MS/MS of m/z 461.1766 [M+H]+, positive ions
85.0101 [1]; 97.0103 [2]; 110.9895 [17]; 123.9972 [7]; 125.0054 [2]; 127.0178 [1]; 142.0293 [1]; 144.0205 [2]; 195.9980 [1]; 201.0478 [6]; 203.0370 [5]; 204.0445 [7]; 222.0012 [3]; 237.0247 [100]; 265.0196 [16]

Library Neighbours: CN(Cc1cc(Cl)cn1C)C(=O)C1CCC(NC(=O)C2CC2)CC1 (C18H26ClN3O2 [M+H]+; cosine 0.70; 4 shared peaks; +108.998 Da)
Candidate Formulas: C29H21FN4O (-1.3 ppm), C23H29ClN4O2S (-1.4 ppm), C14H31ClFN8O2PS (-1.7 ppm), C21H22F2N6O4 (+4.9 ppm); 130 CHNOPSFCl formulas within 5 ppm
Formula: C23H29ClN4O2S
Fragments: 265.0196 C12H10ClN2OS+; 237.0247 C11H10ClN2S+; 201.0478 C11H9N2S+; 110.9895 C5H3OS+
Smiles: Cc1ncc(Cl)cc1NCc1ccc(C(=O)NC(CC2CCCC2)C(=O)NC2CC2)s1
Instrument: Orbitrap ID-X
Collision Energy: NCE 60
